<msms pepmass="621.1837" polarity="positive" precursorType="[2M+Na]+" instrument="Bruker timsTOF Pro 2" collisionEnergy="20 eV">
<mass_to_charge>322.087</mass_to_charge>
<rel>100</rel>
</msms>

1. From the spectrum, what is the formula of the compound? C14H15F2NO4
